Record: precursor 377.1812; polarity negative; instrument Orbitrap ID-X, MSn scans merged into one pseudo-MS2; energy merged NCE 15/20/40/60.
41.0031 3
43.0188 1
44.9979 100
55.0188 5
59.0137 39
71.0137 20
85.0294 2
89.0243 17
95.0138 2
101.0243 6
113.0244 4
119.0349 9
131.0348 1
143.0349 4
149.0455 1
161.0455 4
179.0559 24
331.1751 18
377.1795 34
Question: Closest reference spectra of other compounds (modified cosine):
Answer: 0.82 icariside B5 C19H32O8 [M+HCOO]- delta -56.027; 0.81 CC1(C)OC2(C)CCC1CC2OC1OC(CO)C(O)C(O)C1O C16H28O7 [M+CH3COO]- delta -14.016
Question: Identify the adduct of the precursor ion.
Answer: [M+HCOO]-
Question: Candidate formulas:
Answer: C16H28O7 (-1.5 ppm), C15H23F3N4O (+1.8 ppm), C13H28N6S2 (+3.9 ppm), C15H26F2N4S (-4.9 ppm); 15 CHNOPSFCl formulas within 5 ppm
Question: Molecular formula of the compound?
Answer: C16H28O7
Question: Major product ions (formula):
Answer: 179.0559 C6H11O6-, 59.0137 C2H3O2-, 44.9979 CHO2-
Question: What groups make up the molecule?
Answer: alcohol, glycoside
Question: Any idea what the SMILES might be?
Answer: CC(C)C1=CCC(C)(O)C(OC2OC(CO)C(O)C(O)C2O)C1
